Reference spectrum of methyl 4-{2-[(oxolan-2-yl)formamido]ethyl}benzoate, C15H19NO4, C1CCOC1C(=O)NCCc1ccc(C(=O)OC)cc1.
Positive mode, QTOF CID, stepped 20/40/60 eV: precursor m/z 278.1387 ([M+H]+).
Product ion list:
| n | peak_mz | rel_int | annotation |
| --- | --- | --- | --- |
| 1 | 71.050 | 12.7 | C4H7O+ |
| 2 | 77.040 | 8.8 | C6H5+ |
| 3 | 91.054 | 6.8 | C7H7+ |
| 4 | 103.055 | 20.0 | C8H7+ |
| 5 | 131.050 | 100.0 | C9H7O+ |
| 6 | 148.077 | 8.4 | C9H10NO+ |
| 7 | 163.076 | 17.7 | C10H11O2+ |
| 8 | 180.103 | 19.2 | C10H14NO2+ |
| 9 | 246.114 | 46.4 | C14H16NO3+ |
